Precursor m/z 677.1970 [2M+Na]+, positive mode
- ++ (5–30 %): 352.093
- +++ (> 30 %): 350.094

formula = C17H17N3O2S
precursor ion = C34H34N6NaO4S2+
instrument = Bruker timsTOF Pro 2
collision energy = 40 eV
ccs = 268.0
